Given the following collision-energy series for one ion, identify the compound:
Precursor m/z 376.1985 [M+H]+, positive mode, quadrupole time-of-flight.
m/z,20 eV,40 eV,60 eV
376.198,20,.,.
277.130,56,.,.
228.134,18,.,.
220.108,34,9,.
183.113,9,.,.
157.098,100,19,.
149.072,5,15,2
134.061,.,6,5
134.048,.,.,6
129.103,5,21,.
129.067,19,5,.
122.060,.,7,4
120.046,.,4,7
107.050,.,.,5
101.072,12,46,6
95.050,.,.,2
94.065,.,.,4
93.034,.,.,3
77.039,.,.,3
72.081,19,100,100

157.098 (C7H13N2O2+) dominates at low energy and 72.081 (C4H10N+) at high energy.
1. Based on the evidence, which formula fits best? C18H25N5O4
2. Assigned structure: COc1ccccc1-c1noc(C(C)NC(=O)CNC(=O)C(N)C(C)C)n1
